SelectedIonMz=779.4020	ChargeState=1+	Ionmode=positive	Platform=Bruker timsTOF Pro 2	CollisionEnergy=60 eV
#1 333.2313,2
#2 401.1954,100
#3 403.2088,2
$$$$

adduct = [2M+Na]+
formula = C22H26N4O2
